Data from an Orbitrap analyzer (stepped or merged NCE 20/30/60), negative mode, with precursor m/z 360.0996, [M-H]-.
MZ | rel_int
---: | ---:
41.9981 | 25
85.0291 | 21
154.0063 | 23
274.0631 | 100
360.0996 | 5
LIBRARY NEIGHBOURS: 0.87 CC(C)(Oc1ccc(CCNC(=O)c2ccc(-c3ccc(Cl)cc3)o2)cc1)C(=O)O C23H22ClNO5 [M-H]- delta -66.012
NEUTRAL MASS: 361.1081
FORMULA: C19H20ClNO4
DIAGNOSTIC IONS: 41.9981 = cyanate
GROUPS: carboxylic acid; amide; benzene ring; aryl chloride
NAME: bezafibrate
SMILES: CC(C)(Oc1ccc(CCNC(=O)c2ccc(Cl)cc2)cc1)C(=O)O
